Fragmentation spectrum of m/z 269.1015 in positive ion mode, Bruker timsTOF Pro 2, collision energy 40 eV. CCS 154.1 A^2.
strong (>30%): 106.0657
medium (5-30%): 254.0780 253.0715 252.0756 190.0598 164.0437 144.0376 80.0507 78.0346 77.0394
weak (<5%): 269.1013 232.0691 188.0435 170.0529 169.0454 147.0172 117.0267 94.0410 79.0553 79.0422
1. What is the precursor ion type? [M+H]+
2. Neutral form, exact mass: 268.0936
3. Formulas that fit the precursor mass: C7H17FN6S2 (+0.8 ppm), C12H11F3N4 (+2.4 ppm), C9H18ClFN4S (+6.5 ppm); 21 CHNOPSFCl formulas within 10 ppm
4. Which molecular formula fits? C12H11F3N4
5. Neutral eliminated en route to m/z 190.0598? C5H5N
6. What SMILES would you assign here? CC(Nc1nccc(C(F)(F)F)n1)c1cccnc1
7. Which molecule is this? N-[1-(pyridin-3-yl)ethyl]-4-(trifluoromethyl)pyrimidin-2-amine
